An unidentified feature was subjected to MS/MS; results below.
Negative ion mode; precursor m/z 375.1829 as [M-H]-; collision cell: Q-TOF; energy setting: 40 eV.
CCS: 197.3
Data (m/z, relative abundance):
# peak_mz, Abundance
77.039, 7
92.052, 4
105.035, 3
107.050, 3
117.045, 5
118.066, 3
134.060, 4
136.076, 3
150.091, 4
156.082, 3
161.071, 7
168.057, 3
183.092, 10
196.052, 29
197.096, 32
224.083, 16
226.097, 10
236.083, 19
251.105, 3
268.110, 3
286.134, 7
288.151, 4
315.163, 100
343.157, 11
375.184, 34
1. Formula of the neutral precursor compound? C22H24N4O2
2. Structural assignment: COc1ccccc1CN(C)C(=O)Nc1c2c(nn1-c1ccccc1)CCC2
